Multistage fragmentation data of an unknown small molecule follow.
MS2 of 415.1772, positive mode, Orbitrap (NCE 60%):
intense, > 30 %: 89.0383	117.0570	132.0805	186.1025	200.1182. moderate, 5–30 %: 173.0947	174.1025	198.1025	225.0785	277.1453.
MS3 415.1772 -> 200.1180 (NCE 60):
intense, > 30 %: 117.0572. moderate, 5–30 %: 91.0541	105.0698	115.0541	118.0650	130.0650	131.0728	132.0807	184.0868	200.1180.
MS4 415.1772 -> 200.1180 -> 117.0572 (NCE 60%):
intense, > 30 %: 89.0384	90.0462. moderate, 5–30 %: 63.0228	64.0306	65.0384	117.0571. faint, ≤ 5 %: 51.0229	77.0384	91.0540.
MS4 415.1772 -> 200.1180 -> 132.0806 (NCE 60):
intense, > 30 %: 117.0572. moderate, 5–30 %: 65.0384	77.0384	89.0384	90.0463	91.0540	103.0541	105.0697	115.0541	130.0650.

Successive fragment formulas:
C24H23N4O3+ -(C12H9NO3)-> C12H14N3+
1. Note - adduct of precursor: [M+H]+
2. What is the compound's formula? C24H22N4O3
3. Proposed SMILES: Cc1ccc(-n2ccnc2N2CCN(C(=O)c3cc(=O)c4ccccc4o3)CC2)cc1
